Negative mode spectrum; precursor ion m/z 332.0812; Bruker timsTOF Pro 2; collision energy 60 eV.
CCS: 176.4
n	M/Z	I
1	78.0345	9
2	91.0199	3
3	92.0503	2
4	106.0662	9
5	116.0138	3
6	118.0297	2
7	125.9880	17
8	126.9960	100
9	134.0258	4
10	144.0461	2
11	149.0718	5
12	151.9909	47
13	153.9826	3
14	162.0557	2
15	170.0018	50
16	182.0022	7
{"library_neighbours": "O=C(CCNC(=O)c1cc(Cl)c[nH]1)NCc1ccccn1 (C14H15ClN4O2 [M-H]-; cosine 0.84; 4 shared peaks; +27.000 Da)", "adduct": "[M-H]-", "neutral_mass": "333.0880", "candidate_formulas": "C16H16ClN3O3 (+1.4 ppm), C9H13ClFN9O2 (+6.0 ppm), C10H21Cl2N3O5 (+8.0 ppm); 73 CHNOPSFCl formulas within 10 ppm", "formula": "C16H16ClN3O3", "smiles": "O=C(CCNC(=O)c1ccc(O)c(Cl)c1)NCc1cccnc1"}
